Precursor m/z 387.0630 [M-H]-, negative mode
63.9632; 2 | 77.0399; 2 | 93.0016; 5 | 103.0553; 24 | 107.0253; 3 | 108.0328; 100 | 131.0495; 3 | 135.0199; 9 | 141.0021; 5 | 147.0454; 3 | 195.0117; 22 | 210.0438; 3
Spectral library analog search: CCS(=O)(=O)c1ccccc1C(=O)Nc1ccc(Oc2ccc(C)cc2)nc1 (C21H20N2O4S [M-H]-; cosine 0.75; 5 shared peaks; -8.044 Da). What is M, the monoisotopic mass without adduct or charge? 388.0705. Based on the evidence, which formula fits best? C16H15F3N2O4S. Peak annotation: 195.0117 C9H7O3S-; 141.0021 C6H5O2S-; 135.0199 C6H3N2O2-; 108.0328 C5H4N2O-; 93.0016 C2H5O2S-. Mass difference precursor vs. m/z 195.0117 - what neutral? C7H7F3N2O. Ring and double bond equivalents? 9. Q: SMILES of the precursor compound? CCS(=O)(=O)c1ccccc1C(=O)Nc1ccc(OCC(F)(F)F)nc1. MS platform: Bruker timsTOF Pro 2. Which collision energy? 60 eV. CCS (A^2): 187.8.
